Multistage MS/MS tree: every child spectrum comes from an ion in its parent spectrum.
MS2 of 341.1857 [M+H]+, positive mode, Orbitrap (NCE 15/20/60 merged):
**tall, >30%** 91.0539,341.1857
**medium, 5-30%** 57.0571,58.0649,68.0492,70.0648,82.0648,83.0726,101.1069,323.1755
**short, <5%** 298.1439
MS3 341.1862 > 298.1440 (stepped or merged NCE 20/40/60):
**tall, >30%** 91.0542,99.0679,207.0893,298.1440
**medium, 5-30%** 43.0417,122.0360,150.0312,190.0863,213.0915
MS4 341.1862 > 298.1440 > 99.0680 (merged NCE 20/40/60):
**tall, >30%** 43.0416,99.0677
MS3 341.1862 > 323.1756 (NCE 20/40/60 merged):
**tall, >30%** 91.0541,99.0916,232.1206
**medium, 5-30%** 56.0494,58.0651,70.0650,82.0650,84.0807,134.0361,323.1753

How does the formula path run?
C20H25N2O3+ -(C2H5N)-> C18H20NO3+ -(C13H11O2)-> C5H9NO+
C20H25N2O3+ -(H2O)-> C20H23N2O2+
FORMULA: C20H24N2O3
SMILES: O=C(COc1ccc(OCc2ccccc2)cc1)N1CCCNCC1
